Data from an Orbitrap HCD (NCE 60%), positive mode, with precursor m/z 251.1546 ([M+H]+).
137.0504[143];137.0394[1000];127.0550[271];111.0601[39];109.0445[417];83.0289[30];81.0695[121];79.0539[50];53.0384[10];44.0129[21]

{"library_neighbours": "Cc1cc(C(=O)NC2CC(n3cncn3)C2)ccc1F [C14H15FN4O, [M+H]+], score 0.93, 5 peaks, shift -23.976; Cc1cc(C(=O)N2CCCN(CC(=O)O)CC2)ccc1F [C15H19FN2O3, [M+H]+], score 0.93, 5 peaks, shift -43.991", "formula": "C14H19FN2O", "diagnostic_ions": "109.0445 = fluorobenzyl", "rdbe": "6", "groups": "amide, primary amine, benzene ring, aryl fluoride", "smiles": "Cc1cc(F)cc(C(=O)NC2CCCC2CN)c1"}
